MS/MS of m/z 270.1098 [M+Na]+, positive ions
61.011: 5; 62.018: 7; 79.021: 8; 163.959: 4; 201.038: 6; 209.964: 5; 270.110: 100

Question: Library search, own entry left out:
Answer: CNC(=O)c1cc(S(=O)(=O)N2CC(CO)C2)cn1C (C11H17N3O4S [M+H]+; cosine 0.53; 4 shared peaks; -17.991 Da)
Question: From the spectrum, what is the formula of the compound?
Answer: C14H17NO3
Question: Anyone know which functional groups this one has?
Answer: carboxylic acid, lactam, benzene ring
Question: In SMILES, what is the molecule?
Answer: Cc1ccc(N2CC(C(=O)O)CCC2=O)cc1C
Question: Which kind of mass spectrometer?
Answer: Orbitrap ID-X
Question: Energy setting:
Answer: merged NCE 20/30/60
